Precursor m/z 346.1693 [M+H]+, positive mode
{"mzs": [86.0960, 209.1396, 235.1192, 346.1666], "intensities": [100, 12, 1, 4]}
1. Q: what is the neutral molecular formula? C17H23N5OS
2. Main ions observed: 86.0960 C5H12N+
3. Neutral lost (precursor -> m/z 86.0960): C12H12N4OS
4. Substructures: tertiary amine; benzene ring
5. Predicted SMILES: c1(CN(CC)CC)nnc2sc(C(CC)Oc3ccccc3)nn12
6. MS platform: Orbitrap ID-X
7. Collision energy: NCE 20
